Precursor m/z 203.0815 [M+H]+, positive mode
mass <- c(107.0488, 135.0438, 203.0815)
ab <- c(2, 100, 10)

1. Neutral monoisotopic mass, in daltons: 202.0742
2. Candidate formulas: C11H10N2O2 (0.0 ppm), C8H14ClF3 (+3.0 ppm), C6H11ClN6 (+4.2 ppm), C6H13F3N2S (-4.6 ppm)
3. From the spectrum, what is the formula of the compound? C11H10N2O2
4. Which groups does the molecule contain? carboxylic acid; benzene ring
5. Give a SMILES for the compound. Cc1nc2ccc(C(=O)O)cc2nc1C
6. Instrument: Orbitrap ID-X
7. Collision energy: 20% (normalized)
